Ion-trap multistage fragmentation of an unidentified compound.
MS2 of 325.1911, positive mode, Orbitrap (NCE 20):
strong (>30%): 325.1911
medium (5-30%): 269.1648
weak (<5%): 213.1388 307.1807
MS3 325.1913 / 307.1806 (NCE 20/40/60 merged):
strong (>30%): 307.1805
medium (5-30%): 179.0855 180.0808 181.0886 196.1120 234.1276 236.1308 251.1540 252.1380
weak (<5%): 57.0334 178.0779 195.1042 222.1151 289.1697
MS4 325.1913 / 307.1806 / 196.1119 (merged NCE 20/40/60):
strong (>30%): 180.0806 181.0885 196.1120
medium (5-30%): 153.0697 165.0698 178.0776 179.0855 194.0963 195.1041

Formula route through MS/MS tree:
C20H25N2O2+, minus H2O gives C20H23N2O+, minus C6H9NO gives C14H14N+
ADDUCT: [M+H]+
FORMULA: C20H24N2O2
SMILES: CCC(=O)Nc1ccc(-c2ccc(NC(=O)CC)c(C)c2)cc1C
NAME: N-[3,3'-dimethyl-4'-(propionylamino)[1,1'-biphenyl]-4-yl]propanamide
